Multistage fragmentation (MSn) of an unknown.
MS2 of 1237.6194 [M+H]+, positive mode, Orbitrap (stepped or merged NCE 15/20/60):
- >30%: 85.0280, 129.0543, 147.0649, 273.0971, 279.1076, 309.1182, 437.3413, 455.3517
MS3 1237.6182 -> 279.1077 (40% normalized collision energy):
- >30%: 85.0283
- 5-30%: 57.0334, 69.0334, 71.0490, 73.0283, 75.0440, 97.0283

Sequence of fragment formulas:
C59H97O27+ -(C48H78O19)-> C11H19O8+
Question: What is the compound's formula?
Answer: C59H96O27
Question: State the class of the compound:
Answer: Prenol lipids
Question: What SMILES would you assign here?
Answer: CC1OC(OC2C(OC3CCC4(C)C(CCC5(C)C4CC=C4C6CC(C)(C)CCC6(C(=O)OC6OC(COC7OC(CO)C(O)C(O)C7O)C(O)C(O)C6O)CCC45C)C3(C)CO)OCC(O)C2O)C(O)C(OC2OC(CO)C(O)C(O)C2O)C1O
Question: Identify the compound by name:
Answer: Macranthoidin A
Question: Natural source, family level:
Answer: Caprifoliaceae
